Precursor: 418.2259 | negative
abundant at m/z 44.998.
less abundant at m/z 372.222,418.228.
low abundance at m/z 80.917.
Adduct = [M+HCOO]-
Formula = C20H28FN5O
Precursor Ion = C21H29FN5O3-
Groups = tertiary amine, urea, benzene ring, pyrrolidine, imidazole, aryl fluoride
Smiles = CCCN1CCC(CNC(=O)NCc2ccc(-n3ccnc3C)c(F)c2)C1
Instrument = Orbitrap ID-X
Collision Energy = 15% (normalized)
